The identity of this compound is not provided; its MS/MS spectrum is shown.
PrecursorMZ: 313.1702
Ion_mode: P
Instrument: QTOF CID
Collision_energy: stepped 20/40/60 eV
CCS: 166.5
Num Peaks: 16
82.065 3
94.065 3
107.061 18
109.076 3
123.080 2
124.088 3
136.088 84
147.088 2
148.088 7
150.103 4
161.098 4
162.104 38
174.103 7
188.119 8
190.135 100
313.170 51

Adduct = [M+H]+
Fragments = 190.135 C11H16N3+; 188.119 C11H14N3+; 174.103 C10H12N3+; 162.104 C9H12N3+; 150.103 C8H12N3+; 148.088 C8H10N3+; 136.088 C7H10N3+; 107.061 C6H7N2+
Formula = C14H24N4O2S
Groups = sulfonamide, piperidine, pyrimidine
Name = N-[1-(4,6-dimethylpyrimidin-2-yl)piperidin-4-yl]-N-methylethane-1-sulfonamide
Smiles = CN(C1CCN(c2nc(C)cc(C)n2)CC1)S(=O)(=O)CC
